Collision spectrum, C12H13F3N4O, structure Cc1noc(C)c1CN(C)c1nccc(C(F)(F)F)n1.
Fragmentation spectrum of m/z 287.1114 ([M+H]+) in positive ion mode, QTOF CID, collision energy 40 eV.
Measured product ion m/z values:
strong (>30%): 178.0597 [C6H7F3N3+] 190.0591 [C7H7F3N3+]
medium (5-30%): 68.0503 [C4H6N+] 82.0660 [C5H8N+] 110.0608 [C6H8NO+] 158.0530 [C6H6F2N3+] 169.0459 202.0595
CCS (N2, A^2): 154.8
